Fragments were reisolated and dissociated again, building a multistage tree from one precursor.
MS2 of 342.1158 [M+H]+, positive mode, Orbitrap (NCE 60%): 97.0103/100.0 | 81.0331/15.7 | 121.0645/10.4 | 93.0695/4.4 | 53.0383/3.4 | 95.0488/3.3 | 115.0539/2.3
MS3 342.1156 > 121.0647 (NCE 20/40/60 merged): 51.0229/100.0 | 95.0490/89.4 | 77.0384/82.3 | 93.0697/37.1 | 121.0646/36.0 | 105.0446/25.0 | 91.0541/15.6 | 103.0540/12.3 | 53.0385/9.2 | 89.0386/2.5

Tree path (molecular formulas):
C19H20NO3S+ -(C11H11NO2S)-> C8H9O+
1. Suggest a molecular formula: C19H19NO3S
2. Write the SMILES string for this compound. CC(Oc1ccccc1)C(=O)N(Cc1ccoc1)Cc1cccs1
